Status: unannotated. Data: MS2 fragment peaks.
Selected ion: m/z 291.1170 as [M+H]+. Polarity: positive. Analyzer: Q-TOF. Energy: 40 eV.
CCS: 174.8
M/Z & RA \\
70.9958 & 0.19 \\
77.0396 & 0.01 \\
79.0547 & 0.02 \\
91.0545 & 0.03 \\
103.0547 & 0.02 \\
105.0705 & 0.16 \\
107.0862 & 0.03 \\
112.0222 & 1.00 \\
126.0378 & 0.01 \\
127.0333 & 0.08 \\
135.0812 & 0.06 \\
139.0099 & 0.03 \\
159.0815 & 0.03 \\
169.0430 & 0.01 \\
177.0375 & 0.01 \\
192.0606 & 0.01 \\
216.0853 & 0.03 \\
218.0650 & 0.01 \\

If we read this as [M+H]+, the neutral should be 291.1170 - 1.0073 = 290.1097 Da.
Accurate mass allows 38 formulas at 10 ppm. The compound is C15H18N2O2S (+2.8 ppm, 8 rings plus double bonds).
Annotated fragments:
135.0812 C9H11O+, loss of C6H8N2OS
127.0333 C5H7N2S+, loss of C10H12O2
112.0222 C5H6NS+, loss of C10H13NO2
107.0862 C8H11+, loss of C7H8N2O2S
105.0705 C8H9+, loss of C7H10N2O2S
Substructure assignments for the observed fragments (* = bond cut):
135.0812 *COc1ccc(C)c(C)c1
127.0333 *NCc1csc(C)n1
112.0222 *Cc1csc(C)n1
107.0862 *c1ccc(C)c(C)c1
Note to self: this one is c1(C)nc(CNC(=O)COc2ccc(C)c(C)c2)cs1, C15H18N2O2S.
